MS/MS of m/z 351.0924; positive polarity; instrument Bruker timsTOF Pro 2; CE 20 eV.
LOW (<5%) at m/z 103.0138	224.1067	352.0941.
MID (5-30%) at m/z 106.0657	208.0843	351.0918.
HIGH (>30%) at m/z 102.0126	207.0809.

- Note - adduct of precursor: [M+H]+
- Formulas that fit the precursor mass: C18H14N4O2S (+3.9 ppm), C13H17F6O2P (-5.5 ppm), C15H20F2O3S2 (+8.4 ppm), C9H24Cl2N6S2 (-8.5 ppm), C9H16Cl2N10O (-9.8 ppm); 116 CHNOPSFCl formulas within 10 ppm
- Elemental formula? C18H14N4O2S
- Molecular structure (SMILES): O=C(Nc1nncs1)NC(c1ccccc1)c1cc2ccccc2o1
